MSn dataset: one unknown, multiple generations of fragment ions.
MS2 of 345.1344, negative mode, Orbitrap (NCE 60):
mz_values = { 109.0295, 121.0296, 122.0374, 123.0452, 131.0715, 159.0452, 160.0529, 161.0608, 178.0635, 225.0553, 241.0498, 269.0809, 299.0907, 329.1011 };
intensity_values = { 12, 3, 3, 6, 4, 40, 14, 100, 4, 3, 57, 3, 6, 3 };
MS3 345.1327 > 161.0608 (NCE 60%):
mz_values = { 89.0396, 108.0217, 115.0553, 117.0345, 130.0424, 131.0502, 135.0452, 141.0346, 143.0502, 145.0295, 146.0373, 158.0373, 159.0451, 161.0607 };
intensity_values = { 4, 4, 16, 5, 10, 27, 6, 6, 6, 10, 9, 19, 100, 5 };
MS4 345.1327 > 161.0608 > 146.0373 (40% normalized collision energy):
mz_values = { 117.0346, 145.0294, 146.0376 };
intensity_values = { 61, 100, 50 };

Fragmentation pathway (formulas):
C19H21O6- -(C9H12O4)-> C10H9O2- -(CH3)-> C9H6O2-
Question: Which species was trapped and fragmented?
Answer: [M-H]-
Question: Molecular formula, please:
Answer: C19H22O6
Question: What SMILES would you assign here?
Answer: COc1cc(CC2COC(c3ccc(O)c(O)c3)C2CO)ccc1O
Question: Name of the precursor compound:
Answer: Taxiresinol
Question: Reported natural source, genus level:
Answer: Taxus
